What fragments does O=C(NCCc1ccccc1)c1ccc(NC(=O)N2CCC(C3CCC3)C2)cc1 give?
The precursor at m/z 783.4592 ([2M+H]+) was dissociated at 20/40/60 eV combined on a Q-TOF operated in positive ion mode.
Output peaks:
>30%	392.2340 [C24H30N3O2+]
5-30%	267.1134 [C16H15N2O2+]
<5%	126.1280 [C8H16N+], 146.0241 [C8H4NO2+], 271.1441 [C16H19N2O2+]
CCS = 292.6
